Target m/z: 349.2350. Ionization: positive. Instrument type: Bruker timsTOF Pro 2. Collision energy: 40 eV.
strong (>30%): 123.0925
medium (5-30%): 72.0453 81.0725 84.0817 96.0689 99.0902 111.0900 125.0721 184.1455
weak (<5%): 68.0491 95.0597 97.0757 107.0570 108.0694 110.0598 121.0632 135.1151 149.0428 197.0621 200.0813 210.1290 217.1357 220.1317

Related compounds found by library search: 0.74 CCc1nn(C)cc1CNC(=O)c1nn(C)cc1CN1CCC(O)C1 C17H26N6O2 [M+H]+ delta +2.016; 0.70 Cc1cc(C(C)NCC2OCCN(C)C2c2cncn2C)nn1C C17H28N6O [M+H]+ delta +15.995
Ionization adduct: [M+H]+
Proposed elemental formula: C17H28N6O2
Connectivity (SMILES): Cn1cc(CNC(=O)N2CCN(CC(=O)NC3CC3)CC2)c(CC)n1
Identify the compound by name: 4-[(cyclopropylcarbamoyl)methyl]-N-[(3-ethyl-1-methyl-1H-pyrazol-4-yl)methyl]piperazine-1-carboxamide
